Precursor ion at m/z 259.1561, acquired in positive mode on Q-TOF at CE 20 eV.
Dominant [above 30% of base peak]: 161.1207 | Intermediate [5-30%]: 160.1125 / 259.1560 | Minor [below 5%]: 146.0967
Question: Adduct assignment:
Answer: [M+H]+
Question: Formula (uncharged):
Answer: C14H18N4O
Question: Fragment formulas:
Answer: 161.1207 C11H15N+; 160.1125 C11H14N+
Question: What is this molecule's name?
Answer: 5-[(7,8-dimethyl-1,2,3,4-tetrahydroquinolin-1-yl)methyl]-2,3-dihydro-1H-1,2,4-triazol-3-one
Question: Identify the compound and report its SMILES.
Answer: Cc1ccc2c(c1C)N(Cc1nc(=O)[nH][nH]1)CCC2
